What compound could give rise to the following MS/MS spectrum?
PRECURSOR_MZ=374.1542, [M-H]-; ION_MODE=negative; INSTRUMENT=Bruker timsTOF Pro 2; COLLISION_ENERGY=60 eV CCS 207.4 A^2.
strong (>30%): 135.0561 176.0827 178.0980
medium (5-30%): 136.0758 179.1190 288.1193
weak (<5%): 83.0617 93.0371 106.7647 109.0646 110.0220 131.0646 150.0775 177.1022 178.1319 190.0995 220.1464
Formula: C19H25N3O3S
Smiles: Cc1sc(C(=O)O)cc1CN1CC2CCCC2(c2nc(C(C)C)no2)C1
